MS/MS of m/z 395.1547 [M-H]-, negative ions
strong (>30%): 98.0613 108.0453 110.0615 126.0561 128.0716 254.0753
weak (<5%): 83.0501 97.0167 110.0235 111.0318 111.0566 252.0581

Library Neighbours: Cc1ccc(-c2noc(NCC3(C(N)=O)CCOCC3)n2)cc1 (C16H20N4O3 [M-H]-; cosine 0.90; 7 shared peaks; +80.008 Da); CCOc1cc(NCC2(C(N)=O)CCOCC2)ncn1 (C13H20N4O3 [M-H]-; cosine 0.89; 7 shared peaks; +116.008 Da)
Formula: C21H24N4O2S
Fragments: 254.0753 C14H12N3S-, 126.0561 C6H8NO2-, 110.0615 C6H8NO-
Groups: amide, benzene ring, thiophene, pyrimidine
Smiles: Cc1ccc(-c2csc3ncnc(NCC4(C(N)=O)CCOCC4)c23)cc1C
Instrument: Bruker timsTOF Pro 2
Collision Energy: 60 eV
Ccs: 193.4
